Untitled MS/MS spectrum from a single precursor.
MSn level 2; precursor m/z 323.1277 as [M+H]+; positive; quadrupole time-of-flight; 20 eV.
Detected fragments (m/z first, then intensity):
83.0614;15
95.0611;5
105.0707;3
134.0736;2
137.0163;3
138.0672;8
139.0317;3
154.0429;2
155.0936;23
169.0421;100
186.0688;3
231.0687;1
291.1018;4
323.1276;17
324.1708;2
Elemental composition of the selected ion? C15H20ClN4O2+. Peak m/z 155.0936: C6H11N4O+. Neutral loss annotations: CH4O (methanol) to 291.1018. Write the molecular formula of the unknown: C15H19ClN4O2. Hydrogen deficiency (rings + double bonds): 8. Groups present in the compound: methoxy, urea, benzene ring, pyrazole, aryl chloride. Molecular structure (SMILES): COCC(NC(=O)NCc1ccnn1C)c1ccc(Cl)cc1.
